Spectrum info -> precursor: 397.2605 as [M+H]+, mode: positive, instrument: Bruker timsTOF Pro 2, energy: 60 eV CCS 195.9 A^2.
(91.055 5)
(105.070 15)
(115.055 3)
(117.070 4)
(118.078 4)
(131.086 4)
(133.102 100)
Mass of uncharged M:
396.2525
Determine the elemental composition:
C23H32N4O2
Parent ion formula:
C23H33N4O2+
Substructure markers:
91.055 = benzyl/tropylium
Deduced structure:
Cc1cc(C)c(CNCC2CCn3ncc(C(=O)N4CCOCC4)c3C2)c(C)c1
